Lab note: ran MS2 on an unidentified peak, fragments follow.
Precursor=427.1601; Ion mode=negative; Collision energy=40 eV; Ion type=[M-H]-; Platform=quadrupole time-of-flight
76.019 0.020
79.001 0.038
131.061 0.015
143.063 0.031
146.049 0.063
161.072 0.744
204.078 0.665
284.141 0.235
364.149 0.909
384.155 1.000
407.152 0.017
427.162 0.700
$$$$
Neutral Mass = 428.1671
Precursor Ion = C19H22F3N4O4-
Formula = C19H23F3N4O4
Groups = amide; pyridine; pyrimidine; trifluoromethyl
Smiles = C1CCC(NC(=O)c2cnc3c(c2)c(=O)[nH]c(=O)n3CCC)CC1OCC(F)(F)F
